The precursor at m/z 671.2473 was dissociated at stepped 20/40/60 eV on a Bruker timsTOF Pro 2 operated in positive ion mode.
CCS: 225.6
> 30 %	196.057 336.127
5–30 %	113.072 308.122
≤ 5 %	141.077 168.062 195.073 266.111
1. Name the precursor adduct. [2M+H]+
2. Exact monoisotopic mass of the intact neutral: 335.1194
3. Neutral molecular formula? C15H15F2N5O2
4. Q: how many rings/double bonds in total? 10
5. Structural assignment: Cn1nncc1CC(=O)NC1CC(=O)N(c2c(F)cccc2F)C1
